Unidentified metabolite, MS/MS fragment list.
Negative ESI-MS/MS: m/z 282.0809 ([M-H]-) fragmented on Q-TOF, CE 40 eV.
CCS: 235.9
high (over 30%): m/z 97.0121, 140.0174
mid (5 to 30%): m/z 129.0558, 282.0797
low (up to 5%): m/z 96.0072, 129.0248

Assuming [M-H]-, subtracting the adduct gives 282.0809 + 1.0073 = 283.0882 Da for the neutral.
Elemental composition C13H17NO4S (+1.2 ppm, RDBE 6), picked from 28 formulas within 10 ppm.
Top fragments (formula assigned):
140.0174 C6H6NOS-, loss of C7H10O3
129.0558 C6H9O3-, loss of C7H7NOS
97.0121 C5H5S-, loss of C8H11NO4
96.0072 C4H2NO2-, loss of C9H14O2S
Substructure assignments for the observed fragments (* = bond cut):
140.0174 *NC(=O)c1ccc(C)s1
129.0558 *C1(C(=O)O)CCOCC1
97.0121 *c1ccc(C)s1
Solution: 4-{[(5-methylthiophen-2-yl)formamido]methyl}oxane-4-carboxylic acid (C13H17NO4S), SMILES Cc1ccc(C(=O)NCC2(C(=O)O)CCOCC2)s1.
